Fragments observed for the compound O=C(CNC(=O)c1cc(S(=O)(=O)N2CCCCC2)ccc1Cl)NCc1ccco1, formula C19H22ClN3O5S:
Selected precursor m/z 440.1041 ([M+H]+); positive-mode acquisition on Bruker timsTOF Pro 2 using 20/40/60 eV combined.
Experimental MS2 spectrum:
strong (>30%): 81.033 [C5H5O+]
medium (5-30%): 98.060 [C5H8NO+] 138.995 [C7H4ClO+] 286.030 [C12H13ClNO3S+] 343.052 [C14H16ClN2O4S+]
weak (<5%): 154.990 202.956 [C7H4ClO3S+]
Collision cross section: 213.1
